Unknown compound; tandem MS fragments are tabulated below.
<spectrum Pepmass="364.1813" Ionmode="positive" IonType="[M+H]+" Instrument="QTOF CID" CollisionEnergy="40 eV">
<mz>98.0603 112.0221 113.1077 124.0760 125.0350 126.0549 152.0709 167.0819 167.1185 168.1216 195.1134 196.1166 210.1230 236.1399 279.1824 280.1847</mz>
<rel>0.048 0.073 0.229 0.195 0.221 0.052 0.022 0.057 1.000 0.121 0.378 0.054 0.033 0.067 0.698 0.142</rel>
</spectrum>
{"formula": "C17H25N5O2S", "smiles": "CC(C)c1noc(CCC(=O)N2CCN(C(C)c3nccs3)CC2)n1"}
